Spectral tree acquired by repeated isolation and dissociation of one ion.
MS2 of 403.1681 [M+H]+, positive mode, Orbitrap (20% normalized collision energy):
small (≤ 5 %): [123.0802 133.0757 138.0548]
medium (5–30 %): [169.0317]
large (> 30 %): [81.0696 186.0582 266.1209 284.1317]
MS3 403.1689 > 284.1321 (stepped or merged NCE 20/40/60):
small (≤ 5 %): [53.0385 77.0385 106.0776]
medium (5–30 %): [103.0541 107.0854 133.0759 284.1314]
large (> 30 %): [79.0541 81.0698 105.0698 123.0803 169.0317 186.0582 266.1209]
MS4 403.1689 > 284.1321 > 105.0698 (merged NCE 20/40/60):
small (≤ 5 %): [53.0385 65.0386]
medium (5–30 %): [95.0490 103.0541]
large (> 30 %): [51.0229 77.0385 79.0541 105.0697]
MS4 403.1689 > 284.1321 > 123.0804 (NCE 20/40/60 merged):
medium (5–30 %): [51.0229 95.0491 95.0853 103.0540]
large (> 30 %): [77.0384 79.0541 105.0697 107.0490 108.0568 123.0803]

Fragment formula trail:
C21H27N2O4S+ -(C7H5NO)-> C14H22NO3S+ -(C6H13NO3S)-> C8H9+
- Which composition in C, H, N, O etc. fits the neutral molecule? C21H26N2O4S
- Output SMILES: Cc1ccc(C)c(S(=O)(=O)NC2CCCC(OC(=O)Nc3ccccc3)C2)c1
